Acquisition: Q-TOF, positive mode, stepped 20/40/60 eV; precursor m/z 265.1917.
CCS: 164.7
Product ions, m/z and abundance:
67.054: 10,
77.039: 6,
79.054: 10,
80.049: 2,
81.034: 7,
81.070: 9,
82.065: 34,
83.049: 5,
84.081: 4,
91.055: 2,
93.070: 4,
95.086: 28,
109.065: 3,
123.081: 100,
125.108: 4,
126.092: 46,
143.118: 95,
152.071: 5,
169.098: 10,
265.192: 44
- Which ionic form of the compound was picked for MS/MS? [M+H]+
- Write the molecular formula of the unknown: C15H24N2O2
- Detected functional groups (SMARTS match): amide; piperidine
- Enter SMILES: NC(=O)CC1CCN(C(=O)C=C2CCCCC2)CC1
